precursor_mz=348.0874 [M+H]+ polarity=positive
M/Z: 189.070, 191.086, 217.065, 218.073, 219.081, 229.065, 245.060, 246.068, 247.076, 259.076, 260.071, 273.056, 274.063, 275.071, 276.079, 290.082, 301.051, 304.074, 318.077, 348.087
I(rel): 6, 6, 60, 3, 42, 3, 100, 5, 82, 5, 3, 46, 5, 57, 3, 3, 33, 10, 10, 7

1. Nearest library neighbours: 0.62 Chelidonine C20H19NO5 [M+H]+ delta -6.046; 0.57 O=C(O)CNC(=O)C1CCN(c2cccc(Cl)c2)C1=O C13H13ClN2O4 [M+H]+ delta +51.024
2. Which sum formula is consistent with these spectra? C20H13NO5
3. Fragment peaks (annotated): 304.074 C19H12O4+, 301.051 C19H9O4+, 275.071 C18H11O3+, 273.056 C18H9O3+, 247.076 C17H11O2+, 245.060 C17H9O2+, 219.081 C16H11O+, 217.065 C16H9O+
4. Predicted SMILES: O=C1NCc2c1cc1ccc3c(c1c2-c1ccc2c(c1)OCO2)OCO3
5. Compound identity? Helioxanthin derivative 5-4-2
6. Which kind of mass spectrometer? Orbitrap ID-X
7. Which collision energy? NCE 45%
